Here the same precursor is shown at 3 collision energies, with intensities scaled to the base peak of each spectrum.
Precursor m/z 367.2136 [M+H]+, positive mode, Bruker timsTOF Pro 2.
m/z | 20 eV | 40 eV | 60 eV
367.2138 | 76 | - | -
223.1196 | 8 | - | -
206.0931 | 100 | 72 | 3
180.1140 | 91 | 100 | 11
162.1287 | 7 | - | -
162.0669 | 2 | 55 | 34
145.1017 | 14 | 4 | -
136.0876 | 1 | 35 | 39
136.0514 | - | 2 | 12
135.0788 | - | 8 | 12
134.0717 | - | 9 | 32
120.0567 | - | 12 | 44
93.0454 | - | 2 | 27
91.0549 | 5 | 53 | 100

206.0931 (C10H12N3O2+) rules the low-energy spectrum, and 91.0549 (C7H7+) rules the high-energy one.
Write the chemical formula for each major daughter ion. 206.0931 C10H12N3O2+, 180.1140 C9H14N3O+, 162.0669 C8H8N3O+, 145.1017 C11H13+, 136.0876 C7H10N3+, 136.0514 C6H6N3O+, 134.0717 C7H8N3+, 120.0567 C6H6N3+
Molecular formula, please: C21H26N4O2
Translate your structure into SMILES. O=C(Nc1cccnc1N1CCOCC1)NC(Cc1ccccc1)C1CC1
